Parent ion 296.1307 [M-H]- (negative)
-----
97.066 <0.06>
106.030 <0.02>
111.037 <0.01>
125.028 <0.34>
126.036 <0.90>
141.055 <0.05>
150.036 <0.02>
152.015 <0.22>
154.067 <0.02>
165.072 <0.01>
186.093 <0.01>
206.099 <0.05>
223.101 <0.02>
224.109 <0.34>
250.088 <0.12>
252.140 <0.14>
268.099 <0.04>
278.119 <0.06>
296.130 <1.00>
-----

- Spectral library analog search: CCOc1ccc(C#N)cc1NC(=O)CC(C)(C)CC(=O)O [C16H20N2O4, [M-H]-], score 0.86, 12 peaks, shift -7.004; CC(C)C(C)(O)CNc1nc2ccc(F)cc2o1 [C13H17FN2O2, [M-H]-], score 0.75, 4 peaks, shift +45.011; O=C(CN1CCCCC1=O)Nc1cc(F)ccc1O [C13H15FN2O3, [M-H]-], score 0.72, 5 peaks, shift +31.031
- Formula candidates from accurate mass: C15H20FNO4 (+1.1 ppm), C8H20FN7O2S (-1.2 ppm), C13H22F3NOS (+1.9 ppm), C10H24ClN5OS (-3.5 ppm), C12H20N5O2P (+8.5 ppm); 25 CHNOPSFCl formulas within 10 ppm
- Provide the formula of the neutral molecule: C15H20FNO4
- Precursor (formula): C15H19FNO4-
- Major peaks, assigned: 224.109 C12H15FNO2-; 126.036 C6H5FNO-; 125.028 C6H4FNO-
- Putative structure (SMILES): CCOc1cc(F)ccc1NC(=O)CC(C)(C)CC(=O)O
- MS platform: Bruker timsTOF Pro 2
- Which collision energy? stepped 20/40/60 eV
- Collision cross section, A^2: 167.4
